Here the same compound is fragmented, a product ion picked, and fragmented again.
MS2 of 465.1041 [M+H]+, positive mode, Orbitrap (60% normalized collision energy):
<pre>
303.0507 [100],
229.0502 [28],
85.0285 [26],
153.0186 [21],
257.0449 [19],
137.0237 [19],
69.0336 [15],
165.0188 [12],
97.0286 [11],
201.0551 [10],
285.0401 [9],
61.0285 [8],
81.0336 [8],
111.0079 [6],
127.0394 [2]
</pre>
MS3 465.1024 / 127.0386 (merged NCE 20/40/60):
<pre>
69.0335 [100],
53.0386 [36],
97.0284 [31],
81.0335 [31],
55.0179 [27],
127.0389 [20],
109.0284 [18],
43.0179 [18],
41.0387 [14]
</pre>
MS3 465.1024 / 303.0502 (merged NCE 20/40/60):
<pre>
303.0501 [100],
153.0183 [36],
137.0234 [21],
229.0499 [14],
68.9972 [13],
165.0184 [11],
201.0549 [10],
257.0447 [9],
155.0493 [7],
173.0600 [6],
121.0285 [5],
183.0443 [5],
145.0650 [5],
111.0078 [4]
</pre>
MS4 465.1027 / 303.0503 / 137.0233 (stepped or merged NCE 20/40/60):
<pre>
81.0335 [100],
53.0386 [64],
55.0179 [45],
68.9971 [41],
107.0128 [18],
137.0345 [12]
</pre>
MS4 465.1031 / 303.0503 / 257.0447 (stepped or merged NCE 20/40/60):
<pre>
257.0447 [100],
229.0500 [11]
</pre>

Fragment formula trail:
C21H21O12+, minus C15H14O9 gives C6H7O3+
C21H21O12+, minus C6H10O5 gives C15H11O7+, minus CH2O2 gives C14H9O5+
Elemental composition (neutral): C21H20O12. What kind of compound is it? Phenylpropanoids and polyketides > Flavonoids > Flavonoid glycosides. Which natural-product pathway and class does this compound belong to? Shikimates and Phenylpropanoids; Flavonoids; Flavonols. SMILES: O=c1c(OC2OC(CO)C(O)C(O)C2O)c(-c2ccc(O)c(O)c2)oc2cc(O)cc(O)c12.
